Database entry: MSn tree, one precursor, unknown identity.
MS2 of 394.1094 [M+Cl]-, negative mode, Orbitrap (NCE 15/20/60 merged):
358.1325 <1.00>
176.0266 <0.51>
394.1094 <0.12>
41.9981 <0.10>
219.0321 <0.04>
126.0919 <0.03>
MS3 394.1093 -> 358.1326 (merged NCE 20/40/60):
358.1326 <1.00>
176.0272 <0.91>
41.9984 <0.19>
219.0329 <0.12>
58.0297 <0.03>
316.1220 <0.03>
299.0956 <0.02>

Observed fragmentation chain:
C19H22Cl2N3O2- -(ClH)-> C19H21ClN3O2-
Formula: C19H22ClN3O2
Smiles: c1[nH]c(C(=O)NC2CCC(NC(C)=O)CC2)cc1-c1ccc(Cl)cc1
